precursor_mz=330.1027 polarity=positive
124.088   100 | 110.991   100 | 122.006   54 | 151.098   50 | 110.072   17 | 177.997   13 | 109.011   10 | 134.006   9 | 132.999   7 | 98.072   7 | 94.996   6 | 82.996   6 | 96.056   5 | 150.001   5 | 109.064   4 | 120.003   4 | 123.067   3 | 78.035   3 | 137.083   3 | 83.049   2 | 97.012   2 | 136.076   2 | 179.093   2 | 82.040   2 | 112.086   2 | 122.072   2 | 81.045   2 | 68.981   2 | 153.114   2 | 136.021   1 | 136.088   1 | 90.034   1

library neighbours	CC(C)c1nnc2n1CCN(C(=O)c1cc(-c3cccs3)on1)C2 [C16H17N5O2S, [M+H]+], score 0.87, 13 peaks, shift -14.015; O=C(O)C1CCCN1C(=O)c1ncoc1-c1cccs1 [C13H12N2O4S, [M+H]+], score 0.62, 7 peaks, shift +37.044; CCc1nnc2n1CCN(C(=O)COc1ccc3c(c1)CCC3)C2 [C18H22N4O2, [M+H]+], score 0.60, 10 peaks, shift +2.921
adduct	[M+H]+
candidate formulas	C23H11N3 (+0.4 ppm), C15H15N5O2S (+2.4 ppm), C10H21FN3O4PS (-6.1 ppm), C10H18F6NO2P (-7.6 ppm), C12H17Cl2N7 (+9.6 ppm); 65 CHNOPSFCl formulas within 10 ppm
formula	C15H15N5O2S
smiles	CCc1nnc2n1CCN(C(=O)c1cc(-c3cccs3)on1)C2
instrument	Bruker timsTOF Pro 2
collision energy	60 eV
ccs	182.7
